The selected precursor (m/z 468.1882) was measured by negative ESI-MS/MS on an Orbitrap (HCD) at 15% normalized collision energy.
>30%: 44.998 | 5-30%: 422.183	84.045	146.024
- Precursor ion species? [M+HCOO]-
- Possible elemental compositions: C14H26F5N5O4 (-1.2 ppm), C17H25F4N5O3 (+1.5 ppm), C22H25N5O4 (-1.6 ppm), C11H27F2N7O8 (+2.6 ppm), C17H33F4NO2S2 (+2.6 ppm); 58 CHNOPSFCl formulas within 5 ppm
- Neutral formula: C22H25N5O4
- What's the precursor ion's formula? C23H26N5O6-
- RDBE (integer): 13
- 2D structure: CN1C(=O)CC(CNC(=O)CCCN2C(=O)c3ccccc3C2=O)C1c1nccn1C
